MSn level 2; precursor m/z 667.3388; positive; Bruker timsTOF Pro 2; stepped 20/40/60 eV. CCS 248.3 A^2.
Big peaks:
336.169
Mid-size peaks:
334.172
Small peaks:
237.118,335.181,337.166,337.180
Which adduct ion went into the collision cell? [2M+H]+
Top-ranked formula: C18H21F2N3O
Which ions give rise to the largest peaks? 334.172 C18H22F2N3O+
Structure, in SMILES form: Cc1nn(Cc2cccc(C(F)F)c2)c(C)c1C1CCCC(=O)N1
